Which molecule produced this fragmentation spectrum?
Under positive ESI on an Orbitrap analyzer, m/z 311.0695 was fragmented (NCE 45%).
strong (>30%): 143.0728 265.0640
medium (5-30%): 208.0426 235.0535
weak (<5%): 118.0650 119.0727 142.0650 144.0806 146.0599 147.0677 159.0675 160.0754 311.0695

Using [M+H]+, the arithmetic 311.0695 - 1.0073 gives 310.0622 Da for M.
For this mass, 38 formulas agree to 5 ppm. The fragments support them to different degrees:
C13H14N2O5S -0.4 ppm, 100%
C15H11N4O2P +0.8 ppm, 89%
C11H8F2N6O3 -1.2 ppm, 100%
Equal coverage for C13H14N2O5S and C11H8F2N6O3 in the MS/MS; the formula we report is C13H14N2O5S (-0.4 ppm, RDBE 8).
Major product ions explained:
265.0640 C12H13N2O3S+, loss of formic acid (or H2O + CO) (CH2O2)
235.0535 C11H11N2O2S+, loss of C2H4O3
208.0426 C10H10NO2S+, loss of C3H5NO3
144.0806 C10H10N+, loss of C3H5NO5S
143.0728 C10H9N+, loss of C3H6NO5S
Structure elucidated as Cc1ccc(S(=O)(=O)NCC(O)C(=O)O)c2cccnc12; its formula is C13H14N2O5S.
The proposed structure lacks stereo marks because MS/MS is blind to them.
